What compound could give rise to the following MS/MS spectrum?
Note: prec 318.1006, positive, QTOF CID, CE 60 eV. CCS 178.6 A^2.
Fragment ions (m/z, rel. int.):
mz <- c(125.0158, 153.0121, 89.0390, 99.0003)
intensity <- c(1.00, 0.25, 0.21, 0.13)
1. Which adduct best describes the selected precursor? [M+H]+
2. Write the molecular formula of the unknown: C16H16ClN3O2
3. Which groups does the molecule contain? amide, benzene ring, pyrimidine, aryl chloride
4. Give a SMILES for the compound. Cc1ccc(C(=O)NCc2cc(=O)[nH]c(C3CC3)n2)cc1Cl
